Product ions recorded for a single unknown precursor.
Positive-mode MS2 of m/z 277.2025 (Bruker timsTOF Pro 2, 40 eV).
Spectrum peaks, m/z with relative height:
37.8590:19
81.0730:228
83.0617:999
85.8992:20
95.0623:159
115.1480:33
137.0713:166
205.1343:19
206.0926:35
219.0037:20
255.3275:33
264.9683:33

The [M+H]+ assignment implies a neutral mass of 277.2025 - 1.0073 = 276.1952 Da.
Exam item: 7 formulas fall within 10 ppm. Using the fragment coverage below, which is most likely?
C15H24N4O +0.8 ppm, 69%
C12H25FN4O2 -3.4 ppm, 69%
C13H29N2O2P -5.2 ppm, 69%
C8H21FN10 +6.4 ppm, 58%
Equal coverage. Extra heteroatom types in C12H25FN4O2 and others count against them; C15H24N4O stands (+0.8 ppm, RDBE 6).
Assign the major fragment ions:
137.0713 C7H9N2O+, loss of C8H16N2
83.0617 C4H7N2+, loss of C11H18N2O
Structural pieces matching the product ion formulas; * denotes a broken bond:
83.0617 *c1c[nH]nc1C
Identified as 3-[(1R,2S)-2-cyclohexylcyclopropyl]-1-[(3-methyl-1H-pyrazol-4-yl)methyl]urea (C15H24N4O); SMILES: Cc1n[nH]cc1CNC(=O)NC1CC1C1CCCCC1
